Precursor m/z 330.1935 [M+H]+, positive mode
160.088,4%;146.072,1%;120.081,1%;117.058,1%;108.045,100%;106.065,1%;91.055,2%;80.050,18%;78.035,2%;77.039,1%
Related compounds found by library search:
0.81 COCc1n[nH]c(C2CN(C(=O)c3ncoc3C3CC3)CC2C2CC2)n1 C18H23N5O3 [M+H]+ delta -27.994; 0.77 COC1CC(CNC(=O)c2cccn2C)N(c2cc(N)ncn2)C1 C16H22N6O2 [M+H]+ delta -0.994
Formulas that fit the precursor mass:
C17H23N5O2 (+3.2 ppm), C11H25F2N5O4 (-3.8 ppm), C12H24ClN9 (+5.8 ppm), C11H28ClN5O4 (+9.8 ppm); 25 CHNOPSFCl formulas within 10 ppm
Q: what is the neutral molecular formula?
C17H23N5O2
Identify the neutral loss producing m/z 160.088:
C8H14N2O2
Output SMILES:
COCc1n[nH]c(C2CN(C(=O)c3cccn3C)CC2C2CC2)n1
MS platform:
Bruker timsTOF Pro 2
Which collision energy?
60 eV
